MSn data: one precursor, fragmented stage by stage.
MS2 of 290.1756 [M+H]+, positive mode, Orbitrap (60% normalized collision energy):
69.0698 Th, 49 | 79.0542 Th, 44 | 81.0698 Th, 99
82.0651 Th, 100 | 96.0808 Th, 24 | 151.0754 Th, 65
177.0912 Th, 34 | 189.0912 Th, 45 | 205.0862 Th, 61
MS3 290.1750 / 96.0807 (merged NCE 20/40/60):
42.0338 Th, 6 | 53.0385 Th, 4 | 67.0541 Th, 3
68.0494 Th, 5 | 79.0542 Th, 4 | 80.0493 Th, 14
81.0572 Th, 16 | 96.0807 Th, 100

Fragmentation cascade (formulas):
C17H24NO3+, minus C11H14O3 gives C6H10N+
{"formula": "C17H23NO3", "class": "Indanones", "smiles": "COc1cc2c(cc1OC)C(=O)C(CC1CCNCC1)C2"}
